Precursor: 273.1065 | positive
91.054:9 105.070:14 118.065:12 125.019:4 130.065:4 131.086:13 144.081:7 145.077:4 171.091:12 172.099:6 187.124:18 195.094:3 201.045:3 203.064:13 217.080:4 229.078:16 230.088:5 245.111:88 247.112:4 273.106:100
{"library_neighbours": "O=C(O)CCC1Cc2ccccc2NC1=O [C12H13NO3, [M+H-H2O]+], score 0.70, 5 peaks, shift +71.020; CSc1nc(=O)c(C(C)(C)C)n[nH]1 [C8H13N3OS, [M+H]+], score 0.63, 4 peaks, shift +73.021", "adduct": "[M+H-NH3]+", "candidate_formulas": "C11H22ClF2NO3 (+0.5 ppm), C15H19N3OS (+3.1 ppm), C7H15F4N7O (-5.7 ppm); 27 CHNOPSFCl formulas within 10 ppm", "formula": "C15H19N3OS", "fragments": "245.111 C14H17N2S+, 229.078 C13H13N2S+, 203.064 C11H11N2S+, 187.124 C12H15N2+, 105.070 C8H9+", "diagnostic_ions": "91.054 = benzyl/tropylium", "rdbe": "8", "smiles": "CC(Sc1nccn1-c1ccc(C(C)C)cc1)C(N)=O", "name": "2-({1-[4-(propan-2-yl)phenyl]-1H-imidazol-2-yl}sulfanyl)propanamide", "instrument": "Bruker timsTOF Pro 2", "collision_energy": "stepped 20/40/60 eV", "ccs": "163.0"}
